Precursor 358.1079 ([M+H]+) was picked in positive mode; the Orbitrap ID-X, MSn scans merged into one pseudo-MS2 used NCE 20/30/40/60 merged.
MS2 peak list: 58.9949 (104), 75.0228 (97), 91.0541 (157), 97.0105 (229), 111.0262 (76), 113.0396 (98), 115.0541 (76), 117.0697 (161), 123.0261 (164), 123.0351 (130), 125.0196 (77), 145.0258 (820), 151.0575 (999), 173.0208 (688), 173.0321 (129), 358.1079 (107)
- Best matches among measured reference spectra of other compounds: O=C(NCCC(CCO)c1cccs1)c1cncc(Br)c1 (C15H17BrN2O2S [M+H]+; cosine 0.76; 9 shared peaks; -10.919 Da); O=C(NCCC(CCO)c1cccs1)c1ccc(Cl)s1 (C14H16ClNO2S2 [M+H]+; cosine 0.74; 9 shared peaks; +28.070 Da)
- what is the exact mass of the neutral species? 357.1010
- Formulas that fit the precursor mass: C17H18F3NO2S (-1.2 ppm), C15H12F5N5 (-1.9 ppm), C13H22Cl2FN3O3 (-4.5 ppm); 48 CHNOPSFCl formulas within 5 ppm
- Elemental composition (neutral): C17H18F3NO2S
- How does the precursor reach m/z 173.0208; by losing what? C9H15NOS
- Which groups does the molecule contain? amide, alcohol, benzene ring, thiophene, trifluoromethyl
- Predicted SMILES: O=C(NCCC(CCO)c1ccsc1)c1cccc(C(F)(F)F)c1
